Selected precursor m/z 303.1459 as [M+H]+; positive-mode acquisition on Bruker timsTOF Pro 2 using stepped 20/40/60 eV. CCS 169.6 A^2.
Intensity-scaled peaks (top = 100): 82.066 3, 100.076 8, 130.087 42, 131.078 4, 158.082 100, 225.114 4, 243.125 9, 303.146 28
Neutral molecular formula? C15H18N4O3
Tentative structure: COC(=O)C1CC(O)CN1Cc1ncnn1-c1ccccc1
